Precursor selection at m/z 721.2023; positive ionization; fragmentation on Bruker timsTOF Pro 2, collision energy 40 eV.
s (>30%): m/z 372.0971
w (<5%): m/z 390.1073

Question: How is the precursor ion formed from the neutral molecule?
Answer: [2M+Na]+
Question: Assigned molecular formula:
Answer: C14H18F3N3O2S
